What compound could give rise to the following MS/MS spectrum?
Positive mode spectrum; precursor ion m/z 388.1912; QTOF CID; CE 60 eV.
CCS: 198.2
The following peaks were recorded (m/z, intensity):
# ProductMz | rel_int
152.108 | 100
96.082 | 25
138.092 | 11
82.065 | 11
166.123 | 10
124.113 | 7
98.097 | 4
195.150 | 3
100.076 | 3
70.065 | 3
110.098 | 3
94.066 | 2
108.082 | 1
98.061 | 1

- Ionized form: [M+H]+
- Exact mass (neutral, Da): 387.1826
- What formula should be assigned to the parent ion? C20H27ClN5O+
- Assigned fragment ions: 152.108 C9H14NO+, 138.092 C8H12NO+, 96.082 C6H10N+
- Annotation, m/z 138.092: C8H12NO+
- Single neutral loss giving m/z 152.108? C11H13ClN4
- Based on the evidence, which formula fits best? C20H26ClN5O
- Number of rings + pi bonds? 10
- What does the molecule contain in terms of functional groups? lactam; tertiary amine; benzene ring; piperidine; aryl chloride
- What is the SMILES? C1CN(Cc2nnc(-c3ccc(Cl)cc3)n2C)CCC1N1CCCCC1=O
- What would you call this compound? 1'-{[5-(4-chlorophenyl)-4-methyl-4H-1,2,4-triazol-3-yl]methyl}-[1,4'-bipiperidin]-2-one
